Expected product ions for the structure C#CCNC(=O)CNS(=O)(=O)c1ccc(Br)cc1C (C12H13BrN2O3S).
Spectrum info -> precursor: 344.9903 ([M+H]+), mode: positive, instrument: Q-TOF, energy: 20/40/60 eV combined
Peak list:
89.039 24 C7H5+
90.047 24 C7H6+
110.021 5
168.966 100 C7H6Br+
216.931 22
232.927 29
261.955 27 C8H9BrNO2S+
